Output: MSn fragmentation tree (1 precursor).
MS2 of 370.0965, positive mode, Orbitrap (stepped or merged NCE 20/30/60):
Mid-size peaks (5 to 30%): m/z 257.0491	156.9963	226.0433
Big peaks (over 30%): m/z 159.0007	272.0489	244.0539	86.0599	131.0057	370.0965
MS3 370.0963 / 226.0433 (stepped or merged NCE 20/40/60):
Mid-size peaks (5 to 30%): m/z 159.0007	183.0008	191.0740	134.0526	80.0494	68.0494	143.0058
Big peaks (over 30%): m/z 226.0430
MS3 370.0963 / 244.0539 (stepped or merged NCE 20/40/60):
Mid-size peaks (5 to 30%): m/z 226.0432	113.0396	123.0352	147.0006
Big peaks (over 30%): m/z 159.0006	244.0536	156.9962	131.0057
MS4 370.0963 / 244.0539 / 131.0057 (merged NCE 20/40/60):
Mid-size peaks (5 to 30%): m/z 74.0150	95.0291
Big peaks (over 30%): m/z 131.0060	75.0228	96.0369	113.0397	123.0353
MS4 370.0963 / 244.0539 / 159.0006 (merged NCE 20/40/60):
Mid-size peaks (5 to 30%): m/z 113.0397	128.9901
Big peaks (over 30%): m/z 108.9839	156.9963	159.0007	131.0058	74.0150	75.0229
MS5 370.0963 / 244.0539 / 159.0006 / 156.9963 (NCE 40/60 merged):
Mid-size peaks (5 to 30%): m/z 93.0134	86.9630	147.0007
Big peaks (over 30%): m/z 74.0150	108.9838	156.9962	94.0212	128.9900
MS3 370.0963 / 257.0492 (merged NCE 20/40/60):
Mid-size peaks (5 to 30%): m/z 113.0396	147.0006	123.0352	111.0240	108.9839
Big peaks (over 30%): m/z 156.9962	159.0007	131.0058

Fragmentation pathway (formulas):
C16H18ClFN3O4+, minus C5H8N2O3 gives C11H10ClFNO+
C16H18ClFN3O4+, minus C5H6N2O2 gives C11H12ClFNO2+, minus C5H7NO2 gives C6H5ClF+
C16H18ClFN3O4+, minus C5H6N2O2 gives C11H12ClFNO2+, minus C4H7NO gives C7H5ClFO+
1. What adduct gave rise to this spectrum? [M+H]+
2. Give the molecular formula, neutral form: C16H17ClFN3O4
3. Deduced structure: CCc1nnc(C2CC(O)CN2C(=O)COc2ccc(F)c(Cl)c2)o1
4. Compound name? 2-(3-chloro-4-fluorophenoxy)-1-[(2R,4R)-2-(5-ethyl-1,3,4-oxadiazol-2-yl)-4-hydroxypyrrolidin-1-yl]ethan-1-one
